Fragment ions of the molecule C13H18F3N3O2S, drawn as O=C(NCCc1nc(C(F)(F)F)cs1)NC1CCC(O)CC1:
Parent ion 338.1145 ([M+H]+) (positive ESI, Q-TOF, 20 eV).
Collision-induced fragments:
INTENSE (over 30%)	197.0363 [C6H8F3N2S+]
MODERATE (5 to 30%)	168.0099 [C5H5F3NS+], 223.0154 [C7H6F3N2OS+], 338.1160 [C13H19F3N3O2S+]
